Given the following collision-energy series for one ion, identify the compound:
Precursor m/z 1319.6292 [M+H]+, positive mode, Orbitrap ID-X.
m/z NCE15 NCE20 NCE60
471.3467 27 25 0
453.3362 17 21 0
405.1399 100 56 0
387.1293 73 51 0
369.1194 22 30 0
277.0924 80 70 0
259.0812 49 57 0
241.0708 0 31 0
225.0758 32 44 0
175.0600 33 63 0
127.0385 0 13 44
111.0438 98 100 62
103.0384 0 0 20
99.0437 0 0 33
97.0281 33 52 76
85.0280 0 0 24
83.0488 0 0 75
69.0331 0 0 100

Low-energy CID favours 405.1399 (C17H25O11+), whereas high-energy CID favours 69.0331 (C4H5O+).
{"fragments": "405.1399 C17H25O11+; 277.0924 C11H17O8+; 259.0812 C11H15O7+; 241.0708 C11H13O6+; 175.0600 C7H11O5+; 127.0385 C6H7O3+; 111.0438 C6H7O2+; 103.0384 C4H7O3+", "formula": "C63H98O29", "smiles": "CC1OC(OC2C(OC(=O)C34C=CC5(C)C(=CCC6C7(C)CC(O)C(OC8OC(CO)C(O)C(O)C8OC8OCC(OC(=O)CC(C)(O)CC(=O)O)C(O)C8O)C(C)(C)C7CCC65C)C3CC(C)(C)CC4)OCC(O)C2OC2OCC(O)C(O)C2O)C(O)C(O)C1O", "name": "Tubeimoside 1", "reported_from": "Bolbostemma paniculatum"}
